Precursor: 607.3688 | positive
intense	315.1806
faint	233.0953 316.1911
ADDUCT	[2M+Na]+
NEUTRAL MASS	292.1899
FORMULA	C15H24N4O2
INSTRUMENT	Bruker timsTOF Pro 2
COLLISION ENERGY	40 eV
CCS	257.4
